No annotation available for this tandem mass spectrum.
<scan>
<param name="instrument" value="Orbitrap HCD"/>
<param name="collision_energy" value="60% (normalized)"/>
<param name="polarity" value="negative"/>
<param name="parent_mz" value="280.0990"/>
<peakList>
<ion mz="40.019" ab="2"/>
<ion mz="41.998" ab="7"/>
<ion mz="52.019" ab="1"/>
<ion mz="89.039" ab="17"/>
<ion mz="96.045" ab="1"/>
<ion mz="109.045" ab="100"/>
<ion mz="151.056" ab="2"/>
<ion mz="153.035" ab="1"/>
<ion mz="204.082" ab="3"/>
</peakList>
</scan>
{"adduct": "[M-H]-", "neutral_mass": "281.1063", "precursor_ion": "C14H15FNO4-", "formula": "C14H16FNO4", "smiles": "Cc1cc(F)ccc1C(=O)NC1(C(=O)O)CCOCC1"}
